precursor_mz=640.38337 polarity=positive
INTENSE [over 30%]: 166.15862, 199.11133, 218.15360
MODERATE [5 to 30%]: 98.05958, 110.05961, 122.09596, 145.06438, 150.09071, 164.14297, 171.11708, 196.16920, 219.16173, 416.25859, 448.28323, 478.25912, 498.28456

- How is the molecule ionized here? [M+H]+
- Chemical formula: C37H53NO8
- Report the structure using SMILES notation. CON=C1CC2(CC3CC(CC=C(C)CC(C)C=CC=C4COC5C(O)C(C)=CC(C(=O)O3)C45O)O2)OC(C(C)=CC(C)C)C1C
- So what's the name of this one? Moxidectin
- MS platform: Orbitrap ID-X
- CE: 15% (normalized)
